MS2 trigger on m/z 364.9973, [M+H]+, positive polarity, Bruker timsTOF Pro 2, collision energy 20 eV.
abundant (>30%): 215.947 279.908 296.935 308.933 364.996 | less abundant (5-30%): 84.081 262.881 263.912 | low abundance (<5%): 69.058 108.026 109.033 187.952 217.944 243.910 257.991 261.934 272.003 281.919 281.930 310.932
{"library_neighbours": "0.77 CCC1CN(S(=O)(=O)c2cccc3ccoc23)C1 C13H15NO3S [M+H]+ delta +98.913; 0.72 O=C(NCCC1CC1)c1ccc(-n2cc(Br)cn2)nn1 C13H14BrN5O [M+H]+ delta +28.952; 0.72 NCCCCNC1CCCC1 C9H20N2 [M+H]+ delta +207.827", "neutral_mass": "363.9893", "formula": "C12H14BrFN2O3S", "fragments": "296.935 C7H7BrFN2O3S+; 279.908 C7H4BrFNO3S+; 263.912 C7H4BrFNO2S+; 215.947 C7H4BrFNO+; 84.081 C5H10N+", "smiles": "CCC1CC1NS(=O)(=O)c1cc(C(N)=O)c(F)cc1Br", "name": "4-bromo-5-{[(1R,2R)-2-ethylcyclopropyl]sulfamoyl}-2-fluorobenzamide"}
